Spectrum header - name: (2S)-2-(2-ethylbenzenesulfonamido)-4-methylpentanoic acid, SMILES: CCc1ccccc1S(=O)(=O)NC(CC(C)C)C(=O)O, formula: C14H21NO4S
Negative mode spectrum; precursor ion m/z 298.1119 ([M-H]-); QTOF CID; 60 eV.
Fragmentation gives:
184.043 433
169.034 67
150.013 22
149.008 22
121.065 50
120.083 53
106.041 90
105.070 21
79.980 250
78.973 999
77.965 114
77.039 21
63.962 124
CCS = 178.0
